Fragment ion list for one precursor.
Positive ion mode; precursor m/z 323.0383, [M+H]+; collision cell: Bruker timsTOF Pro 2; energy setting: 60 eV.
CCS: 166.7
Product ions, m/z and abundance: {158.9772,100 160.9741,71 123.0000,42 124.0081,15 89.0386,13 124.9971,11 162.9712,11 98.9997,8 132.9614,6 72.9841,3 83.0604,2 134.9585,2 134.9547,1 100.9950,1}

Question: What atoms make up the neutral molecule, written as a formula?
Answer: C12H16Cl2N2O2S
Question: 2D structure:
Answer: O=S(C)(=O)NC1CCN(Cc2cc(Cl)ccc2Cl)C1
